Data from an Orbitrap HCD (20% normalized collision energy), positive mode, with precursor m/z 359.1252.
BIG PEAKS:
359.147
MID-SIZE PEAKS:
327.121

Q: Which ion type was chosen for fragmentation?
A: [M+Na]+
Q: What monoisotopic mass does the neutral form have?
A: 336.1362
Q: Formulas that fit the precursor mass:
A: C21H20O4 (-0.5 ppm), C11H18F2N6O4 (+0.7 ppm), C8H19F3N6O5 (-2.7 ppm), C14H17FN6O3 (+4.1 ppm); 34 CHNOPSFCl formulas within 5 ppm
Q: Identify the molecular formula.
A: C21H20O4
Q: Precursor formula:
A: C21H20NaO4+
